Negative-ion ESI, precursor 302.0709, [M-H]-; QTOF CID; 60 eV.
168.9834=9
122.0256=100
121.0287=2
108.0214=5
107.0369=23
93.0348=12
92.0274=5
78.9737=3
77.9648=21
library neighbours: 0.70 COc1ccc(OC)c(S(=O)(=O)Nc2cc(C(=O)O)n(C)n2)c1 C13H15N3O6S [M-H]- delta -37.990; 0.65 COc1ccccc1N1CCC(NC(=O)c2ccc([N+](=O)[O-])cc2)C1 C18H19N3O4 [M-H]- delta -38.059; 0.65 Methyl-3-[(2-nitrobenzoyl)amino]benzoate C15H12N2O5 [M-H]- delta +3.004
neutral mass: 303.0777
candidate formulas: C8H14ClN9S (+0.1 ppm), C12H17NO6S (+1.7 ppm), C8H19ClFN5S2 (+9.0 ppm); 50 CHNOPSFCl formulas within 10 ppm
formula: C12H17NO6S
precursor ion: C12H16NO6S-
fragments: 93.0348 C6H5O-, 92.0274 C6H4O-, 77.9648 NO2S-
smiles: COc1ccc(S(=O)(=O)NCC(C)C(=O)O)c(OC)c1
